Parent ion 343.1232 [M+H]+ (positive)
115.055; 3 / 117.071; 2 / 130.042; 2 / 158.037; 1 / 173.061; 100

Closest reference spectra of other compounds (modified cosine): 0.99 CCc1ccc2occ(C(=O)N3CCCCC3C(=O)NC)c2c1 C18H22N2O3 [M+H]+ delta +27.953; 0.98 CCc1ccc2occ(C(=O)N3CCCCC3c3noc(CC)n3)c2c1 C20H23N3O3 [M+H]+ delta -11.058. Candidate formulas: C11H17F3N4O5 (+2.4 ppm), C17H18N4O2S (+2.6 ppm), C9H22N6O4S2 (+4.5 ppm), C10H18F3N6O2P (-6.3 ppm); 79 CHNOPSFCl formulas within 10 ppm. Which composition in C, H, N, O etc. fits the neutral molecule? C17H18N4O2S. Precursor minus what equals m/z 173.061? C6H10N4S. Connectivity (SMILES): CCc1ccc2occ(C(=O)N3CCN(c4ncns4)CC3)c2c1. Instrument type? Bruker timsTOF Pro 2. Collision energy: 40 eV. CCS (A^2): 182.5.
